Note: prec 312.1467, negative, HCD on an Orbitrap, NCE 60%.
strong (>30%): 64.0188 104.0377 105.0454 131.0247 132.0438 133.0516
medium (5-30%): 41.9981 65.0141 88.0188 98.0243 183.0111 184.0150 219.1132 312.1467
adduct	[M-H]-
neutral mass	313.1539
precursor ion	C16H18N5O2-
fragments	133.0516 C6H5N4-, 132.0438 C6H4N4-, 105.0454 C6H5N2-, 104.0377 C6H4N2-, 64.0188 C4H2N-
diagnostic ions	41.9981 = cyanate
formula	C16H19N5O2
rdbe	10
groups	amide, lactam, benzene ring
smiles	O=C(Nc1ccc2n[nH]nc2c1)C1CC(=O)N(C2CCCC2)C1
